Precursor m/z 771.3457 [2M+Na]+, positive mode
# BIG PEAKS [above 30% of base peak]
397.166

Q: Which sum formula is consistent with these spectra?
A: C19H26N4O2S
Q: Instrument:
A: Bruker timsTOF Pro 2
Q: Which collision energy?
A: 20/40/60 eV combined
Q: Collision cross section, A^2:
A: 283.7
